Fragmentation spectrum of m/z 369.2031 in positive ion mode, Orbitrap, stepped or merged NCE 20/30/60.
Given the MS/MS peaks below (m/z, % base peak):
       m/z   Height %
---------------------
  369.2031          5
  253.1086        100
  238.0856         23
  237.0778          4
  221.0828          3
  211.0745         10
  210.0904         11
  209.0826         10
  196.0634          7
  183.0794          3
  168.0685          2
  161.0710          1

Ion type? [M+H]+. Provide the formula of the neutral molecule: C19H24N6O2. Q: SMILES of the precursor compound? C1CC(N)C(O)CN1Cc1ccn2ncnc(Nc3cccc(OC)c3)c12.
